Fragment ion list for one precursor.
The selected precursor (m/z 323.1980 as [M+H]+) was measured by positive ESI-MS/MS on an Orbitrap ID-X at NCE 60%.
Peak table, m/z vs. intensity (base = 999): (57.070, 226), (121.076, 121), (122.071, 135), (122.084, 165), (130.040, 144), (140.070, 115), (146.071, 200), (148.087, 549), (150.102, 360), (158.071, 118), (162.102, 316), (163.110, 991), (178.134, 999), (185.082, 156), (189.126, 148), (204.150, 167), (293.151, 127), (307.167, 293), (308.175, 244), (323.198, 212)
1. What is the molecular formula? C18H22N6
2. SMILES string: CC(C)(C)c1ccc(N2CCN(c3ccc(C#N)nc3)CC2)nn1
